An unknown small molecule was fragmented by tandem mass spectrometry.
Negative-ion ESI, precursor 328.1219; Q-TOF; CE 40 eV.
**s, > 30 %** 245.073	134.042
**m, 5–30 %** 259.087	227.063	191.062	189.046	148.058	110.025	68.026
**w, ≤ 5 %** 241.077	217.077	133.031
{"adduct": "[M-H]-", "formula": "C16H16FN5O2", "groups": "amide; alcohol; benzene ring; indole; pyrrolidine; aryl fluoride", "name": "1-(4-fluoro-1H-indole-2-carbonyl)-3-[(1H-1,2,3-triazol-1-yl)methyl]pyrrolidin-3-ol", "smiles": "O=C(c1cc2c(F)cccc2[nH]1)N1CCC(O)(Cn2ccnn2)C1"}
